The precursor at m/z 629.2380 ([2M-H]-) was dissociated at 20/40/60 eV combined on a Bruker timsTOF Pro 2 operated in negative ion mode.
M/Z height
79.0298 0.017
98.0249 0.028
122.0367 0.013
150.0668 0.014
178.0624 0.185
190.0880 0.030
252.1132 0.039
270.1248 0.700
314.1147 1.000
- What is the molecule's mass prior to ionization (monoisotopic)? 315.1219
- What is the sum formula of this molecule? C16H17N3O4
- Tentative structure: CC(NC(=O)c1cnc(C(=O)O)cn1)C(O)Cc1ccccc1
- Compound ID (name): 5-[(3-hydroxy-4-phenylbutan-2-yl)carbamoyl]pyrazine-2-carboxylic acid
